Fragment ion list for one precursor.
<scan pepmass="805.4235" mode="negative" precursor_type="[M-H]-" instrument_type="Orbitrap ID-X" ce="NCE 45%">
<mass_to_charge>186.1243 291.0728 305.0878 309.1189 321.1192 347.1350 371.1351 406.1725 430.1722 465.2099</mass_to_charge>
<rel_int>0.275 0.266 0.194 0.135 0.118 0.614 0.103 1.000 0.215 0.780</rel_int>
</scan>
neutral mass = 806.4291
formula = C42H56F2N8O6
class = Amino acids, peptides, and analogues
smiles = CCC(NC(=O)C(C)NC)C(=O)N1CC(O)CC1Cc1c(-c2[nH]c3cc(F)ccc3c2CC2CC(O)CN2C(=O)C(CC)NC(=O)C(C)NC)[nH]c2cc(F)ccc12
name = Birinapant
